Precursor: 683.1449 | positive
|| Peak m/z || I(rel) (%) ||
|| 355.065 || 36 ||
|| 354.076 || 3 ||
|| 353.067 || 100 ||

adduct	[2M+Na]+
formula	C17H15ClN2O3
instrument	Bruker timsTOF Pro 2
collision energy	20 eV
ccs	244.1
